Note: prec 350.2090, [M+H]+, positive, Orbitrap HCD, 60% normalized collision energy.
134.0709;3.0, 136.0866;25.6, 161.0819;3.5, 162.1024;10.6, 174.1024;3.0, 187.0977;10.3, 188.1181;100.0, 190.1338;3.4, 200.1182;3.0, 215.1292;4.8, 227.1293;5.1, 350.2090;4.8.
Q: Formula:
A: C19H23N7
Q: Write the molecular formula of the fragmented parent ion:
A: C19H24N7+
Q: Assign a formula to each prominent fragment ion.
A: 227.1293 C13H15N4+, 188.1181 C11H14N3+, 187.0977 C10H11N4+, 162.1024 C9H12N3+, 136.0866 C7H10N3+
Q: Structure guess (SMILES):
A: CCc1cnc(N2CCC(c3nnc4ccc(C5CC5)nn34)CC2)nc1
